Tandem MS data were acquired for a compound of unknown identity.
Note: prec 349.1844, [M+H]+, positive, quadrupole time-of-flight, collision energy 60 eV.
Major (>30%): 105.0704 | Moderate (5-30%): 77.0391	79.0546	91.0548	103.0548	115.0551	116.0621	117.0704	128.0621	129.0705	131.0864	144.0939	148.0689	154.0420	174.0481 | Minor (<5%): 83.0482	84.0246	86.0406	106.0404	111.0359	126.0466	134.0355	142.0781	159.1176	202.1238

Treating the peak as [M+H]+ leaves a neutral of 349.1844 - 1.0073 = 348.1771 Da.
Of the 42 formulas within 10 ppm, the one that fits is C18H22F2N4O (+2.7 ppm, RDBE 9).
Peak-by-peak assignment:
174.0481 C6H6F2N3O+, loss of C12H17N
154.0420 C6H5FN3O+, loss of C12H18FN
148.0689 C5H8F2N3+, loss of C13H15NO
128.0621 C5H7FN3+, loss of C13H16FNO
117.0704 C9H9+, loss of C9H14F2N4O
105.0704 C8H9+, loss of C10H14F2N4O
91.0548 C7H7+, loss of C11H16F2N4O; benzyl/tropylium
79.0546 C6H7+, loss of C12H16F2N4O
77.0391 C6H5+, loss of C12H18F2N4O; phenyl
Each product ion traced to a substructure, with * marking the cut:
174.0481 *C(=O)Nc1ccn(CC(F)F)n1
148.0689 *Nc1ccn(CC(F)F)n1
117.0704 *C(*)Cc1ccccc1C
105.0704 *Cc1ccccc1C
The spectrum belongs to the C18H22F2N4O compound Cc1ccccc1CC1CCCN1C(=O)Nc1ccn(CC(F)F)n1.
